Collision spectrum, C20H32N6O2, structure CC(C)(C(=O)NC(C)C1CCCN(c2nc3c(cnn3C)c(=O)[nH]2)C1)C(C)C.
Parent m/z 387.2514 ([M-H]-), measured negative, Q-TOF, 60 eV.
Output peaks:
164.058 <100> "C6H6N5O-" | 230.104 <37> "C11H12N5O-"
176.058 <24> "C7H6N5O-" | 190.073 <14> "C8H8N5O-"
232.120 <11> "C11H14N5O-" | 258.136 <10> "C13H16N5O-"
109.077 <7> | 188.058 <6> "C8H6N5O-"
149.046 <5> "C6H5N4O-" | 128.107 <5> "C7H14NO-"
178.073 <4> "C7H8N5O-" | 121.051 <3> "C5H5N4-"
191.081 <3> | 387.253 <3> "C20H31N6O2-"
135.093 <2> "C8H11N2-" | 256.121 <2> "C13H14N5O-"
CCS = 195.6
